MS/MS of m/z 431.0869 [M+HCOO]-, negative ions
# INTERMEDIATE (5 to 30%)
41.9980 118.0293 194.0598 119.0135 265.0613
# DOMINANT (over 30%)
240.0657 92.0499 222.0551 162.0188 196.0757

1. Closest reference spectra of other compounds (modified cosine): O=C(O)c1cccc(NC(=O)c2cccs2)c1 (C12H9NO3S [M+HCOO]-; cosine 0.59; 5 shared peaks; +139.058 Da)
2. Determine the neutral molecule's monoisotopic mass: 386.0903
3. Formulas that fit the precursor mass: C9H17Cl2FN10O2 (-2.6 ppm), C18H24ClO3PS (+3.8 ppm), C22H14N2O5 (-4.1 ppm); 98 CHNOPSFCl formulas within 5 ppm
4. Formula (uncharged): C22H14N2O5
5. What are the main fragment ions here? 240.0657 C14H10NO3-; 222.0551 C14H8NO2-; 92.0499 C6H6N-
6. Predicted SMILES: C1(=O)c2ccc(C(=O)Nc3cccc(C(=O)O)c3)cc2C(=O)N1c1ccccc1
7. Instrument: Orbitrap ID-X
8. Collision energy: NCE 60
